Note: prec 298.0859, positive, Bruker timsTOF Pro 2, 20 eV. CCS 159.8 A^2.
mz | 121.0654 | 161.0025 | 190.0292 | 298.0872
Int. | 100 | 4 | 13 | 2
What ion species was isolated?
[M+H]+
What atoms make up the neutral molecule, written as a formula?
C12H15N3O4S
Which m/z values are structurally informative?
121.0654 = methoxybenzyl
Inferred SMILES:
COc1ccc(CNS(=O)(=O)c2c(N)noc2C)cc1
